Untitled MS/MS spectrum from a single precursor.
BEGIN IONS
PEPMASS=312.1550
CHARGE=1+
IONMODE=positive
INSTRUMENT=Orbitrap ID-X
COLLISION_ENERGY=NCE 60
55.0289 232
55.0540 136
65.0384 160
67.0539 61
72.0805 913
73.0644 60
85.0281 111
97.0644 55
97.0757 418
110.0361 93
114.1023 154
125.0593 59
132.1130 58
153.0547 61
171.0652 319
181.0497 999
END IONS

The [M+H]+ assignment implies a neutral mass of 312.1550 - 1.0073 = 311.1477 Da.
13 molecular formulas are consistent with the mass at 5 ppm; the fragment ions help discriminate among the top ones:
C12H23F2N3O2S -0.6 ppm, 100%
C14H21N3O5 -1.3 ppm, 100%
C9H22ClN7O3 +1.5 ppm, 82%
Tie-break: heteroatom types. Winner C14H21N3O5 (-1.3 ppm, RDBE 6); runner-up C12H23F2N3O2S needs more element kinds.
The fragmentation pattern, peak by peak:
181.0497 C9H9O4+, loss of C5H13N3O
171.0652 C8H11O4+, loss of C6H11N3O
114.1023 C5H12N3+, loss of C9H10O5
97.0757 C5H9N2+, loss of C9H13NO5
65.0384 C5H5+, loss of C9H17N3O5
55.0540 C4H7+, loss of C10H15N3O5
55.0289 C2H3N2+, loss of C12H19NO5
How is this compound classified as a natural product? Shikimates and Phenylpropanoids / Phenolic acids (C6-C1)
Here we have Leonurine, C14H21N3O5, whose SMILES is COc1cc(C(=O)OCCCCN=C(N)N)cc(OC)c1O.
